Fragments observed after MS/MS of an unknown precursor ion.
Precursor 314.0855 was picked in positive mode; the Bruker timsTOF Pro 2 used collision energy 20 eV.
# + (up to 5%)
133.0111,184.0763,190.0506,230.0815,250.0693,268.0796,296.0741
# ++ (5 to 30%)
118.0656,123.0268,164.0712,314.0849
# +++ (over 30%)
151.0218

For [M+H]+ the neutral molecule weighs 314.0855 - 1.0073 = 313.0782.
Entry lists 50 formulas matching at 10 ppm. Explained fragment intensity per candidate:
C8H17FN5O3PS +2.7 ppm, 97%
C17H15NO3S +3.1 ppm, 99%
C11H16N5O2PS +6.4 ppm, 98%
Flag: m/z 250.0693 has no C11H16N5O2PS-derived formula; C17H15NO3S gives C16H12NS+.
Fragment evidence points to C17H15NO3S; deviation +3.1 ppm, 11 rings plus double bonds.
Explaining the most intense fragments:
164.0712 C9H10NO2+, loss of C8H6OS
151.0218 C8H7OS+, loss of C9H9NO2
123.0268 C7H7S+, loss of C10H9NO3
118.0656 C8H8N+, loss of C9H8O3S
Fragments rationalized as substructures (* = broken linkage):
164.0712 *N1CC(C(=O)O)c2ccccc21
151.0218 *C(=O)C1CC1c1ccsc1
123.0268 *C1CC1c1ccsc1
118.0656 *C1CN(*)c2ccccc21
The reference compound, O=C(O)C1CN(C(=O)C2CC2c2ccsc2)c2ccccc21, has the formula C17H15NO3S.
